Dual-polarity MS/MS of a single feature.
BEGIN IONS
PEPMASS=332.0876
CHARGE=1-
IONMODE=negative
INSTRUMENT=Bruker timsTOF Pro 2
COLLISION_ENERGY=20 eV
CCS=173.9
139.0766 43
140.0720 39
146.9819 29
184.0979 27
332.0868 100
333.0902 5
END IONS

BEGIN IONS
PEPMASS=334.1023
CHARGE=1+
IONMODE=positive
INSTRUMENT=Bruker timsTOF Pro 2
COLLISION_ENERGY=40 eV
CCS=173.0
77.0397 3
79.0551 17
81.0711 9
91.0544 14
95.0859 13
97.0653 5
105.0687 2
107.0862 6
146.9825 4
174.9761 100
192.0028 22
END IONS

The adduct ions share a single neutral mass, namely 333.0949 from 332.0876 as [M-H]-; 333.0950 from 334.1023 as [M+H]+.
Question: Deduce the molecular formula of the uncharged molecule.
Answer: C15H18ClF2NO3
Question: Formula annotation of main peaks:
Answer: from the [M+H]+ precursor, 192.0028 C7H5ClF2NO+; 174.9761 C7H2ClF2O+; 95.0859 C7H11+; 91.0544 C7H7+; 81.0711 C6H9+
Question: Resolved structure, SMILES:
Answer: O=C(NC(CCO)C1CCOCC1)c1cc(F)c(Cl)cc1F
Question: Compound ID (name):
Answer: 4-chloro-2,5-difluoro-N-[3-hydroxy-1-(oxan-4-yl)propyl]benzamide
